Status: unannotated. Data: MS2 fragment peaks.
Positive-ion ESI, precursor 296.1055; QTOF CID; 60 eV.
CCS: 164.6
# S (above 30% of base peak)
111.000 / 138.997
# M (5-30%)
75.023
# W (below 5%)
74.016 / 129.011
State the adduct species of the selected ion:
[M+H]+
Proposed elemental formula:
C15H18ClNO3
What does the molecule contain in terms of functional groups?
carboxylic acid; amide; benzene ring; piperidine; aryl chloride
Structure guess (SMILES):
O=C(O)CCC1CCCN(C(=O)c2ccc(Cl)cc2)C1
